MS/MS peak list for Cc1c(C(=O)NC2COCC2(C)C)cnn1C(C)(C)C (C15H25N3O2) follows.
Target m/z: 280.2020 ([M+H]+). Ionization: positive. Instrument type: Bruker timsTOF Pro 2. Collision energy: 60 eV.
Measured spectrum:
peak_list:
  82.0289: 61
  108.0559: 66
  109.0399: 999
